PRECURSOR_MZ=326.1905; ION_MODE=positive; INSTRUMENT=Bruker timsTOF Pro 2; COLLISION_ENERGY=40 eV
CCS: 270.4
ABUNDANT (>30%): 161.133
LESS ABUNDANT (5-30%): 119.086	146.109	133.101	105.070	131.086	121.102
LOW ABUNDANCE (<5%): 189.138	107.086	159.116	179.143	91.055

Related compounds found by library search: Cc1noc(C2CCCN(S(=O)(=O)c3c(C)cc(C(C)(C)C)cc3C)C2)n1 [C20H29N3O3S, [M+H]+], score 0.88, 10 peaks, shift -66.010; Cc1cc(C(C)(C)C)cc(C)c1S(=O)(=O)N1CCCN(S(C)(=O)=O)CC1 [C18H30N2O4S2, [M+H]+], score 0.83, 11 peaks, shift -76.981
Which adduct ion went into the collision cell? [M+NH4]+
What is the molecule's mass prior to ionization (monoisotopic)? 308.1558
Which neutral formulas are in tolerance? C13H25FN2O3S (-1.0 ppm), C16H24N2O2S (+2.7 ppm), C18H25ClO2 (+7.7 ppm), C13H20N6O3 (-9.8 ppm); 27 CHNOPSFCl formulas within 10 ppm
Molecular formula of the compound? C16H24N2O2S
Formula, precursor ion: C16H28N3O2S+
What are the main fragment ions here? 161.133 C12H17+, 146.109 C11H14+, 105.070 C8H9+
Structure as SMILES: Cc1cc(C(C)(C)C)cc(C)c1S(=O)(=O)NC(C)CC#N
